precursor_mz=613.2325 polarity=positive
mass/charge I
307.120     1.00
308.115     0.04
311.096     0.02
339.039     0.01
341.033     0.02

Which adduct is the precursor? [2M+H]+. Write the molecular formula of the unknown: C14H15FN4O3. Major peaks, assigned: 307.120 C14H16FN4O3+. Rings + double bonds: 9. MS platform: Bruker timsTOF Pro 2. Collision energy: 20 eV. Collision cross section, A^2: 242.9.
